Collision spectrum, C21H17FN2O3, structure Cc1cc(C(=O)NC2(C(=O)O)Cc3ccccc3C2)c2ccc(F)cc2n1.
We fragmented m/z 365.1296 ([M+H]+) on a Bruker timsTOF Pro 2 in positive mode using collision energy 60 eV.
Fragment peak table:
strong (>30%): 161.0640 [C10H8FN+]
medium (5-30%): 146.0409 [C9H5FN+] 160.0560 [C10H7FN+] 177.0828 [C10H10FN2+] 205.0776 [C11H10FN2O+] 248.0876 249.0942 291.1296 [C19H16FN2+]
weak (<5%): 115.0542 [C9H7+] 178.0666 250.1014 262.1023
CCS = 188.9
